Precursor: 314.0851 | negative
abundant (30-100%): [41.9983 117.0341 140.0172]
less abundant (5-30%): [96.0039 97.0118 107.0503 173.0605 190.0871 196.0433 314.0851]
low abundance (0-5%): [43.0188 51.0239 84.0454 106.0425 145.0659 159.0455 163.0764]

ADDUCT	[M-H]-
FORMULA	C17H17NO3S
FRAGMENTS	140.0172 C6H6NOS-, 117.0341 C8H5O-, 41.9983 CNO-
GROUPS	amide; alcohol; benzene ring; furan; thiophene
SMILES	O=C(Cc1cccs1)NCCC(O)c1cc2ccccc2o1
INSTRUMENT	Orbitrap ID-X, MSn scans merged into one pseudo-MS2
COLLISION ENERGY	NCE 15/20/40/60 merged
